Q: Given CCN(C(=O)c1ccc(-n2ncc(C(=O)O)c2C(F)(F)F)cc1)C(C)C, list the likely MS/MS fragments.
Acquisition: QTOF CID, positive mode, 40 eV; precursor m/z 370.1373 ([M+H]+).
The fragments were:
283.0330 / 100 [C12H6F3N2O3+], 328.0908 / 25 [C14H13F3N3O3+], 282.0495 / 13 [C12H7F3N3O2+], 217.0414 / 11, 257.0532 / 9 [C11H8F3N2O2+], 255.0380 / 9 [C11H6F3N2O2+]
CCS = 186.3
